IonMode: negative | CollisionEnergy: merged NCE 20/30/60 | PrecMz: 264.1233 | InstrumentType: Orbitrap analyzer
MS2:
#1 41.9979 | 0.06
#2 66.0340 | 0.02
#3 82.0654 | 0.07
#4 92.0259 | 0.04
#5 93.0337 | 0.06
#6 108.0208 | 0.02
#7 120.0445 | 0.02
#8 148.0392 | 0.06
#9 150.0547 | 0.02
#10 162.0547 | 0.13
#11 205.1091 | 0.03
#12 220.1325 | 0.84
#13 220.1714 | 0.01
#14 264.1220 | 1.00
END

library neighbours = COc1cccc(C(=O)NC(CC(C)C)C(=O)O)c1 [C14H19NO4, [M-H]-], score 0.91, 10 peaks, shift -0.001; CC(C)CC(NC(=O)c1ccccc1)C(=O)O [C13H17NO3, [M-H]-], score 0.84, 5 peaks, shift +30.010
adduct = [M-H]-
candidate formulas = C9H20ClN5O2 (+0.1 ppm), C7H16FN7O3 (+2.7 ppm), C14H19NO4 (-3.1 ppm); 6 CHNOPSFCl formulas within 5 ppm
formula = C14H19NO4
neutral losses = CO2 (carbon dioxide) to 220.1325
class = Organic acids and derivatives > Carboxylic acids and derivatives > Amino acids, peptides, and analogues
groups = carboxylic acid, amide, methoxy, benzene ring
name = (2R)-2-[(4-methoxyphenyl)formamido]-4-methylpentanoic acid
smiles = COc1ccc(C(=O)NC(CC(C)C)C(=O)O)cc1
